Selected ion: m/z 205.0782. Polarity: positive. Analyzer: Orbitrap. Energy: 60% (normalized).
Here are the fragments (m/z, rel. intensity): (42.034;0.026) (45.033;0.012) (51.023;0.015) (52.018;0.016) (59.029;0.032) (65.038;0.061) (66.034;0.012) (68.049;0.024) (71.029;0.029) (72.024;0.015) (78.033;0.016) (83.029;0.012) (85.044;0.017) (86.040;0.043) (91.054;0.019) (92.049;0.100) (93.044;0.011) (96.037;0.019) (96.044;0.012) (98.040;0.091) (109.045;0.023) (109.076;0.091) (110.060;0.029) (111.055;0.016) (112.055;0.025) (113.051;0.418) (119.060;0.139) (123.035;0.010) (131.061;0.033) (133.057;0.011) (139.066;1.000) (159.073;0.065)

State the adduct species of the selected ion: [M+H]+. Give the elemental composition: C8H10F2N2O2. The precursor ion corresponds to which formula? C8H11F2N2O2+. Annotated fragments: 159.073 C7H9F2N2+; 139.066 C7H8FN2+; 119.060 C7H7N2+; 113.051 C5H6FN2+; 109.076 C6H9N2+; 98.040 C5H5FN+; 92.049 C6H6N+. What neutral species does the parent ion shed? CH2O2 (formic acid (or H2O + CO)) to 159.073. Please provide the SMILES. Cc1cc(C(F)F)nn1C(C)C(=O)O.
